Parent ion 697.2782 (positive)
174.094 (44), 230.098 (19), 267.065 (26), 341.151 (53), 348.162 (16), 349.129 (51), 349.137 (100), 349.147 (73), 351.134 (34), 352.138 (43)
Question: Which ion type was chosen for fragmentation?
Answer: [2M+H]+
Question: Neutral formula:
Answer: C17H21ClN4O2
Question: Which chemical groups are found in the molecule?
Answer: amide; pyridine; pyrazole; aryl chloride
Question: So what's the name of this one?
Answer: 5-chloro-6-(cyclohexyloxy)-N-[(3-methyl-1H-pyrazol-4-yl)methyl]pyridine-3-carboxamide
Question: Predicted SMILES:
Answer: Cc1[nH]ncc1CNC(=O)c1cnc(OC2CCCCC2)c(Cl)c1
Question: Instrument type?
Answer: Bruker timsTOF Pro 2
Question: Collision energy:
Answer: stepped 20/40 eV
Question: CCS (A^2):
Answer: 268.1
